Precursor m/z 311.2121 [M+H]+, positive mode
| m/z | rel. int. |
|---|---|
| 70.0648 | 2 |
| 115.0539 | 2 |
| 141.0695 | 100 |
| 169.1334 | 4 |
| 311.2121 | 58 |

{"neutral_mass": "310.2045", "formula": "C20H26N2O", "precursor_ion": "C20H27N2O+", "smiles": "CC(C)(C)NC(=O)C1CCN(Cc2cccc3ccccc23)C1", "instrument": "Orbitrap ID-X", "collision_energy": "stepped or merged NCE 20/30/60"}
